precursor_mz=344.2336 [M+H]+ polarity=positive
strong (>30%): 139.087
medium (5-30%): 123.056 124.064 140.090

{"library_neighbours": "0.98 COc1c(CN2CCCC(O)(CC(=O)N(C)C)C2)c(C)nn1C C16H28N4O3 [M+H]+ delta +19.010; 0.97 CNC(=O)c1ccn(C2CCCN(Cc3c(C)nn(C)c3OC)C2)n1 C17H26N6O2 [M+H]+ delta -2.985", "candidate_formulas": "C12H31ClFN7O (+0.2 ppm), C13H29N9S (-1.0 ppm), C20H29N3O2 (+1.0 ppm), C14H31F2N3O4 (-5.7 ppm); 20 CHNOPSFCl formulas within 10 ppm", "formula": "C20H29N3O2", "fragments": "139.087 C7H11N2O+; 124.064 C6H8N2O+; 123.056 C6H7N2O+", "rdbe": "8", "name": "1-[(5-methoxy-1,3-dimethyl-1H-pyrazol-4-yl)methyl]-4-[(2-methylphenyl)methoxy]piperidine", "smiles": "COc1c(CN2CCC(OCc3ccccc3C)CC2)c(C)nn1C", "instrument": "Bruker timsTOF Pro 2", "collision_energy": "40 eV", "ccs": "189.3"}
